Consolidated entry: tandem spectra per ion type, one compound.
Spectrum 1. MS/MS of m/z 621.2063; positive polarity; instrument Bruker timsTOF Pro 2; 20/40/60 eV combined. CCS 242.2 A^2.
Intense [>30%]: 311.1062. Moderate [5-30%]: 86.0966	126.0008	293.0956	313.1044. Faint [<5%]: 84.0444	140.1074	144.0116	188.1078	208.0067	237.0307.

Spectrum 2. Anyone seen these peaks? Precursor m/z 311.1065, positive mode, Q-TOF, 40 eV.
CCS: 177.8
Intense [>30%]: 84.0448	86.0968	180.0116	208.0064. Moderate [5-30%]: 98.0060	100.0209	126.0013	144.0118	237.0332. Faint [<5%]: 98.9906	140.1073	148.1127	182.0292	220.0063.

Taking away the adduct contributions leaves 310.0995 from 621.2063 as [2M+H]+, 310.0992 from 311.1065 as [M+H]+.
{"formula": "C14H18N2O4S", "fragments": "from the [2M+H]+ precursor, 311.1062 C14H19N2O4S+, 293.0956 C14H17N2O3S+, 208.0067 C9H6NO3S+, 126.0008 C5H4NOS+, 86.0966 C5H12N+", "smiles": "CC(C)CN1CC(C(=O)Nc2cc(C(=O)O)cs2)CC1=O"}
